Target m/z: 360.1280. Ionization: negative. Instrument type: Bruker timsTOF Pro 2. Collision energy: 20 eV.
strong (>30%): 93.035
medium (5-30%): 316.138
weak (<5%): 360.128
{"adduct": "[M-H]-", "neutral_mass": "361.1348", "formula": "C19H23NO4S", "smiles": "s1ccc(CN2CC(COc3ccccc3)OC(C)(C)C2)c1C(=O)O"}
